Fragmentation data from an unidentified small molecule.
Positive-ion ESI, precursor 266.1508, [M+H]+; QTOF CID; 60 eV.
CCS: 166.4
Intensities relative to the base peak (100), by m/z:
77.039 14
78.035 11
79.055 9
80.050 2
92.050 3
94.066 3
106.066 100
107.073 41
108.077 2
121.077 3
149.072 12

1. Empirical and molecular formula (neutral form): C13H19N3O3
2. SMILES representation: Cc1ncccc1CNC(=O)NCC1COCCO1
